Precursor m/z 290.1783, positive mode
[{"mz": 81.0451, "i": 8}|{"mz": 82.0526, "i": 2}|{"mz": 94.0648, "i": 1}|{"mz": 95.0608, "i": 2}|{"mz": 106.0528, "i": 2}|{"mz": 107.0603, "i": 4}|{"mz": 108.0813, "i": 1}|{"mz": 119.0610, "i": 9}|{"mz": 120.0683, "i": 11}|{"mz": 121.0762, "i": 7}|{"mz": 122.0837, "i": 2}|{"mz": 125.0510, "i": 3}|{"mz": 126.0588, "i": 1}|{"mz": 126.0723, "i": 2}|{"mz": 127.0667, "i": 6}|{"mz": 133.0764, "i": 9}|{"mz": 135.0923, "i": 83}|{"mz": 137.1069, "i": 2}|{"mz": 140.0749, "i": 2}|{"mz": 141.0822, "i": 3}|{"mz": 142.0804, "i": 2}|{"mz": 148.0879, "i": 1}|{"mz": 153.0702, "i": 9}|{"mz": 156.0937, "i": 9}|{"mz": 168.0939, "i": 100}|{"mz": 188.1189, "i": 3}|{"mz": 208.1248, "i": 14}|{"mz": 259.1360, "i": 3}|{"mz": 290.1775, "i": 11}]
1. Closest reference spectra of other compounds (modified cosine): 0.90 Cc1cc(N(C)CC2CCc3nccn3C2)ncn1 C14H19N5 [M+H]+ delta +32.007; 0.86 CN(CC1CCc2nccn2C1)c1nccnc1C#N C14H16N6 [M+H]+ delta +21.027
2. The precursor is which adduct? [M+H]+
3. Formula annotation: C15H20FN5
4. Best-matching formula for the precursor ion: C15H21FN5+
5. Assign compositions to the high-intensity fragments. 208.1248 C11H15FN3+; 168.0939 C8H11FN3+; 135.0923 C8H11N2+
6. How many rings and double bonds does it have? 8
7. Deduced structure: CCc1ncnc(N(C)CC2CCc3nccn3C2)c1F
8. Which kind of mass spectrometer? Bruker timsTOF Pro 2
9. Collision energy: 40 eV
10. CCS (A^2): 168.3
